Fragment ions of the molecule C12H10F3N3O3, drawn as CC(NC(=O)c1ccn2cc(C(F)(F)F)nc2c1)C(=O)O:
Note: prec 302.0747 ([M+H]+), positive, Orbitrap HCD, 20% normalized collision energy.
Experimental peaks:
256.0692 34 C11H9F3N3O+
258.0847 3 C11H11F3N3O+
302.0746 100 C12H11F3N3O3+
